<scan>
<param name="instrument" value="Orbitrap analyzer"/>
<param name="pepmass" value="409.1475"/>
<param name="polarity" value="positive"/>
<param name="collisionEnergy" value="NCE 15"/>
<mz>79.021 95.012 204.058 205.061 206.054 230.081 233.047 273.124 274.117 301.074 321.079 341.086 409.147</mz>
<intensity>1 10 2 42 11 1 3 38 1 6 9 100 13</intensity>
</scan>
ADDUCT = [M+H]+
FORMULA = C19H19F3N4O3
SMILES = O=C(c1cc(-c2ccco2)on1)N(CCn1ccc(C(F)(F)F)n1)C1CCCC1
